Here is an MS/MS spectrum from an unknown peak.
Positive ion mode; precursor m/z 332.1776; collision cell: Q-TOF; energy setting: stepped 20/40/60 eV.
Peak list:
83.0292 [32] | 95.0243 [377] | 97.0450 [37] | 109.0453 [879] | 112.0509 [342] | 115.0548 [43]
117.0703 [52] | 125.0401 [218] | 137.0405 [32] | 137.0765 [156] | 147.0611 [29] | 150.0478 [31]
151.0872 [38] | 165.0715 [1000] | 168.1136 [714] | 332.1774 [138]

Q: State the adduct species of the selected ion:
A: [M+H]+
Q: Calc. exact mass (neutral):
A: 331.1696
Q: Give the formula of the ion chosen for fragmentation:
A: C18H23FN3O2+
Q: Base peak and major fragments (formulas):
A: 168.1136 C8H14N3O+, 165.0715 C10H10FO+, 109.0453 C7H6F+
Q: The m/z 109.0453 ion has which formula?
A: C7H6F+
Q: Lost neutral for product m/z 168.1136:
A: C10H9FO
Q: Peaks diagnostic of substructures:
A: 109.0453 = fluorobenzyl
Q: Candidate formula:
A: C18H22FN3O2
Q: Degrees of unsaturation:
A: 9
Q: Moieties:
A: amide, benzene ring, pyrazole, aryl fluoride
Q: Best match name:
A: 1-tert-butyl-N-(7-fluoro-2,3,4,5-tetrahydro-1-benzoxepin-5-yl)-1H-pyrazole-4-carboxamide
Q: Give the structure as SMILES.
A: CC(C)(C)n1cc(C(=O)NC2CCCOc3ccc(F)cc32)cn1
